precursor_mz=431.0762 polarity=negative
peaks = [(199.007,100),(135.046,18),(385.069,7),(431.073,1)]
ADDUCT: [M+HCOO]-
NEUTRAL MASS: 386.0784
CANDIDATE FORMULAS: C12H22ClF3O6S (+0.6 ppm), C15H18N2O8S (-1.0 ppm), C11H17ClF6N4S (+3.5 ppm), C14H8F2N10O2 (-5.1 ppm), C13H21Cl2FN4O2S (+8.7 ppm); 198 CHNOPSFCl formulas within 10 ppm
FORMULA: C15H18N2O8S
FRAGMENTS: 385.069 C15H17N2O8S-, 199.007 C8H7O4S-, 135.046 C8H7O2-
NEUTRAL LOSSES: CH2O2 (formic acid from the adduct) to 385.069
RDBE: 8
SMILES: O=S(=O)(c1ccc2c(c1)OCCO2)N1CC(O)CC1C(=O)OCC(N)=O
INSTRUMENT: Bruker timsTOF Pro 2
COLLISION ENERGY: stepped 20/40/60 eV
CCS: 186.2
